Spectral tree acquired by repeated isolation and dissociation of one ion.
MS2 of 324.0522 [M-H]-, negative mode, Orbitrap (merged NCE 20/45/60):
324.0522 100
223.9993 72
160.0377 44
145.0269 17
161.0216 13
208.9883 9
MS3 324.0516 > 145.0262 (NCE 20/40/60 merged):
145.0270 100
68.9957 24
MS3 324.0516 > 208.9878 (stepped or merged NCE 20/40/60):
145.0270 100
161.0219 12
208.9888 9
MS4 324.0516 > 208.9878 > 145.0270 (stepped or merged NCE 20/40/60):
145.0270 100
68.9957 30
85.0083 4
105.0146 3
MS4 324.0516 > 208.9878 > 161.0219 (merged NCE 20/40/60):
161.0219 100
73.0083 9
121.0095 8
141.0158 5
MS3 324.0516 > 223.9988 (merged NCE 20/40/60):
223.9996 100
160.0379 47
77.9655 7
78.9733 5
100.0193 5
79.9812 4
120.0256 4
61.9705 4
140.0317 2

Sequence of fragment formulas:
C12H13F3NO4S- -(C5H9NO4S)-> C7H4F3-
1. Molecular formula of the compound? C12H14F3NO4S
2. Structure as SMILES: O=S(=O)(NCC1(O)CCOC1)c1ccc(C(F)(F)F)cc1
